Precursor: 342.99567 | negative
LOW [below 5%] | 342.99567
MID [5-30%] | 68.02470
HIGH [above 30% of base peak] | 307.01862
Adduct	[M+Cl]-
Formula	C12H13BrN4O
Smiles	CC(Cn1cncn1)C(=O)Nc1ccc(Br)cc1
Instrument	Orbitrap ID-X
Collision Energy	15% (normalized)
